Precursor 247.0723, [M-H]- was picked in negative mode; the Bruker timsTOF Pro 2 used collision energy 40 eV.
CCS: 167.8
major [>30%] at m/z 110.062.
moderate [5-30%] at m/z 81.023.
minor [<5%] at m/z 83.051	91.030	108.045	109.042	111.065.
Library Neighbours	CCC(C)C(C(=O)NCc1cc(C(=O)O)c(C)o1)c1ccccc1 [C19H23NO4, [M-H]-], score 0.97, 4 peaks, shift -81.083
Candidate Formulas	C12H12N2O4 (-0.5 ppm), C9H16ClF3O2 (+2.0 ppm), C9H13FN2O5 (-5.1 ppm), C13H8N6 (-5.9 ppm); 19 CHNOPSFCl formulas within 10 ppm
Formula	C12H12N2O4
Fragments	110.062 C6H8NO-; 109.042 C5H5N2O-
Smiles	Cc1oc(CNC(=O)c2ccc[nH]2)cc1C(=O)O
